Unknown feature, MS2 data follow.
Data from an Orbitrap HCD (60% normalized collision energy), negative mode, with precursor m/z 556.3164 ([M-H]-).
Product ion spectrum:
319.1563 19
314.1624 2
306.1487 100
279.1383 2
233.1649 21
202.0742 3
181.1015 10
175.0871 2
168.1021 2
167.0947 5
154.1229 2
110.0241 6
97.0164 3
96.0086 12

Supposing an [M-H]- ion, M works out to 556.3164 + 1.0073 = 557.3237 Da.
Note: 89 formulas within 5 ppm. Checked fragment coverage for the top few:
C27H40FN9O3 -0.2 ppm, 100%
C28H44N7O3P -1.2 ppm, 100%
C29H44ClN7O2 -1.5 ppm, 100%
C34H43N3O4 -3.0 ppm, 100%
Rather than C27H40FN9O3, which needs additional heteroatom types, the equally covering C34H43N3O4 is selected (-3.0 ppm, RDBE 15).
Major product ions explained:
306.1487 C20H20NO2-, loss of C14H22N2O2
233.1649 C14H21N2O-, loss of C20H21NO3
181.1015 C14H13-, loss of C20H29N3O4
167.0947 C9H13NO2-, loss of C25H29N2O2
110.0241 C5H4NO2-, loss of C29H38N2O2
97.0164 C4H3NO2-, loss of C30H39N2O2
96.0086 C4H2NO2-, loss of C30H40N2O2
Which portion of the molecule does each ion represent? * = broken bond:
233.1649 *NC(C(=O)NC(C)c1ccccc1)C(C)(C)C
181.1015 *Cc1ccc(-c2ccccc2)c(C)c1
Result: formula C34H43N3O4, SMILES Cc1cc(CCCC(CC(=O)NO)C(=O)NC(C(=O)NC(C)c2ccccc2)C(C)(C)C)ccc1-c1ccccc1
